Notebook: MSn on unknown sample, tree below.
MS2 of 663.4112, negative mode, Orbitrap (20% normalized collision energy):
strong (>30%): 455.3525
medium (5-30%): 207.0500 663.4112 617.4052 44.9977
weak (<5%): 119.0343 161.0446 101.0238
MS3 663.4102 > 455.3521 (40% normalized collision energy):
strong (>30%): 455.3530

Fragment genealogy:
C37H59O10- -(C7H12O7)-> C30H47O3-
adduct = [M+HCOO]-
formula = C36H58O8
smiles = CC1(C)CCC2(C(=O)OC3OC(CO)C(O)C(O)C3O)CCC3(C)C(=CCC4C5(C)CCC(O)C(C)(C)C5CCC43C)C2C1
reported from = Panax japonicus, Hemsleya macrosperma, Hemsleya graciliflora, Hemsleya chinensis, among others
